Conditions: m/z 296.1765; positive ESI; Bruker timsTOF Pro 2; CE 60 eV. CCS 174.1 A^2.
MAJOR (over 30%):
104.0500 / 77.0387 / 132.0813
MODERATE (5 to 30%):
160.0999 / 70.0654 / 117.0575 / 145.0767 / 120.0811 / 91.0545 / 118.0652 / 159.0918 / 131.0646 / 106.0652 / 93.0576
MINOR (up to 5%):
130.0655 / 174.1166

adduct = [M+H]+
neutral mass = 295.1685
precursor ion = C18H22N3O+
fragments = 132.0813 C9H10N+; 104.0500 C7H6N+; 77.0387 C6H5+
diagnostic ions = 77.0387 = phenyl
formula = C18H21N3O
rdbe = 10
groups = amide, tertiary amine, aniline nitrogen, benzene ring, piperazine
smiles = O=C(CN1CCN(c2ccccc2)CC1)Nc1ccccc1
name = N-phenyl-2-(4-phenylpiperazin-1-yl)acetamide
